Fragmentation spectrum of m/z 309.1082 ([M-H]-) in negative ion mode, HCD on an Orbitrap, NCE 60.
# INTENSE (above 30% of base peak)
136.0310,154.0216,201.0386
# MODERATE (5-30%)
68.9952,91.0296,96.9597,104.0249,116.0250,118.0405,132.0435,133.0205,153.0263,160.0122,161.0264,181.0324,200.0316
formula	C13H13F3N6
smiles	n12ccnc(NCCc3cnn(C)c3)c1cc(C(F)(F)F)n2
